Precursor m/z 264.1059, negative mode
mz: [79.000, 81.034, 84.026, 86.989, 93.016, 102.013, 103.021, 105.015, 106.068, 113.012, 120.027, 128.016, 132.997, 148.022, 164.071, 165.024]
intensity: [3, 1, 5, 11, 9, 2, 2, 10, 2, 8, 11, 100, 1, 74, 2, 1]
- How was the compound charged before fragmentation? [M-H]-
- Formula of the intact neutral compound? C11H17F2NO4
- Can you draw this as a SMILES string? COC(=O)C(C)NC(=O)C(F)(F)C1(O)CCCC1
- MS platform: Bruker timsTOF Pro 2
- Energy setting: 40 eV
- Collision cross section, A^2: 155.8
